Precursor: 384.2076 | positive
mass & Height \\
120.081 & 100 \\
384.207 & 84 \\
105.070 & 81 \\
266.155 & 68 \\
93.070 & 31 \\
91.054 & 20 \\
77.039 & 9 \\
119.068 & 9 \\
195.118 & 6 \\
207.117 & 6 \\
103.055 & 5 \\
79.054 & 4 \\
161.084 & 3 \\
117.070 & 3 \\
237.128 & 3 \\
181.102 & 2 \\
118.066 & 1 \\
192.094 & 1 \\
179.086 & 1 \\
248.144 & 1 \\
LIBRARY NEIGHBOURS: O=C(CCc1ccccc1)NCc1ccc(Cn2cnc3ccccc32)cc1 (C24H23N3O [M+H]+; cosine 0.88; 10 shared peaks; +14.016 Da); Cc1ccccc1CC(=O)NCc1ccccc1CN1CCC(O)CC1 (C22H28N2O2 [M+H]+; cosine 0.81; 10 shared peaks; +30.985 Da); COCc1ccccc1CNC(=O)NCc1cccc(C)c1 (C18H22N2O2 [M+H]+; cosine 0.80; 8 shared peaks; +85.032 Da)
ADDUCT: [M+H]+
FORMULA: C25H25N3O
FRAGMENTS: 266.155 C18H20NO+; 120.081 C8H10N+; 105.070 C8H9+; 93.070 C7H9+; 91.054 C7H7+
DIAGNOSTIC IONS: 91.054 = benzyl/tropylium, 77.039 = phenyl
NAME: N-({4-[(1H-1,3-benzodiazol-1-yl)methyl]phenyl}methyl)-3-phenylbutanamide
SMILES: CC(CC(=O)NCc1ccc(Cn2cnc3ccccc32)cc1)c1ccccc1
INSTRUMENT: Bruker timsTOF Pro 2
COLLISION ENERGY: stepped 20/40/60 eV
CCS: 187.4
